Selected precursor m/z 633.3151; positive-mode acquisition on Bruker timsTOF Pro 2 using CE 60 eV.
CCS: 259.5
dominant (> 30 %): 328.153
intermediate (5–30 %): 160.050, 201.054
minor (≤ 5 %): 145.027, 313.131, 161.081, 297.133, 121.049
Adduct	[2M+Na]+
Neutral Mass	305.1627
Formula	C17H23NO4
Precursor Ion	C34H46N2NaO8+
Smiles	C(=O)(COc1ccc(C)cc1OC)N1CCOC(C2CC2)C1
